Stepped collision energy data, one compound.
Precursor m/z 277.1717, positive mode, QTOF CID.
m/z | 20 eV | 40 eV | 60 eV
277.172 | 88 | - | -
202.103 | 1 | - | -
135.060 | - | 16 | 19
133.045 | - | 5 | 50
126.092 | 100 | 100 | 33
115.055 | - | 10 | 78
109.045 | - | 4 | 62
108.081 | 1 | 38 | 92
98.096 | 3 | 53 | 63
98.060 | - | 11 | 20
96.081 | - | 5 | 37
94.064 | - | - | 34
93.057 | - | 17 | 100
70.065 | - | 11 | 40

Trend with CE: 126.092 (C7H12NO+) dominant early, 93.057 (C6H7N+) dominant late.
Adduct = [M+H]+
Fragments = 135.060 C9H8F+, 133.045 C9H6F+, 126.092 C7H12NO+, 115.055 C9H7+, 109.045 C7H6F+, 108.081 C7H10N+, 98.096 C6H12N+, 98.060 C5H8NO+
Formula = C16H21FN2O
Smiles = CN1CCC(C(=O)NC2CC2c2cccc(F)c2)CC1
Name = N-[(1R,2S)-2-(3-fluorophenyl)cyclopropyl]-1-methylpiperidine-4-carboxamide
